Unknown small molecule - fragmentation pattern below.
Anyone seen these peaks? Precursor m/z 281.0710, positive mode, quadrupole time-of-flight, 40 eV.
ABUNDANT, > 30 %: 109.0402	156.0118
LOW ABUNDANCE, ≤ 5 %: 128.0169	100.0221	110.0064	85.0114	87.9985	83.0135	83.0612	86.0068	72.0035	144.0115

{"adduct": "[M+H]+", "formula": "C11H12N4O3S", "smiles": "Cc1cc(C(=O)NCc2nc(C)c(C(=O)O)s2)n[nH]1", "name": "4-methyl-2-{[(5-methyl-1H-pyrazol-3-yl)formamido]methyl}-1,3-thiazole-5-carboxylic acid"}
